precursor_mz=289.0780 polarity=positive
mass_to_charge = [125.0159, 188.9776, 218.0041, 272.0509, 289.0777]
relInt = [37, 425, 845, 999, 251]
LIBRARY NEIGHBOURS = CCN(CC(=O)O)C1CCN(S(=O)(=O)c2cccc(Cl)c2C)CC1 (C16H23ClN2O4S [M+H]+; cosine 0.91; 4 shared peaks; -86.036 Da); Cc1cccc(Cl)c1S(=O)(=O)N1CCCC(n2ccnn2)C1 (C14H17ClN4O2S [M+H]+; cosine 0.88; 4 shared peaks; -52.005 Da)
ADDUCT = [M+H]+
NEUTRAL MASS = 288.0699
FORMULA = C12H17ClN2O2S
RDBE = 5
SMILES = Cc1ccc(S(=O)(=O)N2CCC(N)CC2)c(Cl)c1
INSTRUMENT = Bruker timsTOF Pro 2
COLLISION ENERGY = 20 eV
CCS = 164.2
